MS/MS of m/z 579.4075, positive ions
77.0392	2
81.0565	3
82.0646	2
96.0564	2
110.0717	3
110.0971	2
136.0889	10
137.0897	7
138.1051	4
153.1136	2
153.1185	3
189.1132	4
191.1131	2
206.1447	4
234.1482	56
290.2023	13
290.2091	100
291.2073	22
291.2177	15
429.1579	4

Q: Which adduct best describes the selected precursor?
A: [2M+H]+
Q: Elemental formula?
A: C14H23N7
Q: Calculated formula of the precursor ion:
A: C28H47N14+
Q: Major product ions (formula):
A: 290.2091 C14H24N7+; 234.1482 C10H16N7+; 138.1051 C7H12N3+; 136.0889 C7H10N3+; 110.0717 C5H8N3+
Q: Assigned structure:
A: Cc1nc2n(n1)CC(NCc1cn(C(C)(C)C)nn1)CC2
Q: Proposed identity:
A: N-[(1-tert-butyl-1H-1,2,3-triazol-4-yl)methyl]-2-methyl-5H,6H,7H,8H-[1,2,4]triazolo[1,5-a]pyridin-6-amine
Q: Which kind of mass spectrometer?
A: Bruker timsTOF Pro 2
Q: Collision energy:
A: 20/40/60 eV combined
